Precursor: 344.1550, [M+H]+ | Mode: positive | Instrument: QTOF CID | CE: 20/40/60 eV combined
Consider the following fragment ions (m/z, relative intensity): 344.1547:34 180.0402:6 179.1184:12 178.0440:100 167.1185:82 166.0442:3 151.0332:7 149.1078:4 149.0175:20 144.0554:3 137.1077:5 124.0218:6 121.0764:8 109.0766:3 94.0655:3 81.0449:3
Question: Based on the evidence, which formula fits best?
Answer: C17H21N5OS
Question: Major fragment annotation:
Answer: 178.0440 C8H8N3S+, 167.1185 C9H15N2O+, 149.0175 C7H5N2S+
Question: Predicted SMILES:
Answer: c1(C)cc2c(NCC3CCOC3c3ccnn3CC)ncnc2s1
